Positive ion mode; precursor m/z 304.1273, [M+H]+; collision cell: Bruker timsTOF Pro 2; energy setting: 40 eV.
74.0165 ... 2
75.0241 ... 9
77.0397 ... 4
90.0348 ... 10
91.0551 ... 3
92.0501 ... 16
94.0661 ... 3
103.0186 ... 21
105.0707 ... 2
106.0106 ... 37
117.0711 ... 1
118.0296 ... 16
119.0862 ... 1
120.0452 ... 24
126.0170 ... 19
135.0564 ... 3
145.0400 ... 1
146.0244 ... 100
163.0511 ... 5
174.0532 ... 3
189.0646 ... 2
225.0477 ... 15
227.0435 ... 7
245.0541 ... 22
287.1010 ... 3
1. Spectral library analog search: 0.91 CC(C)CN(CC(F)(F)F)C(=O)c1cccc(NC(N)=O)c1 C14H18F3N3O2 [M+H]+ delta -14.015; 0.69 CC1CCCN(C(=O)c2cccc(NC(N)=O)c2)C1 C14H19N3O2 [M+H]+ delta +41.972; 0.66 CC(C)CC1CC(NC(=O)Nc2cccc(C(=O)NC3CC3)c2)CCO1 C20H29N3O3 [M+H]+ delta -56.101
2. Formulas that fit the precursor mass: C13H16F3N3O2 (+1.9 ppm), C8H17ClF3N7 (+4.7 ppm), C10H17N5O6 (+7.1 ppm); 33 CHNOPSFCl formulas within 10 ppm
3. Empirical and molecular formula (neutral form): C13H16F3N3O2
4. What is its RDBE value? 6
5. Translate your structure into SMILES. CCCN(CC(F)(F)F)C(=O)c1cccc(NC(N)=O)c1
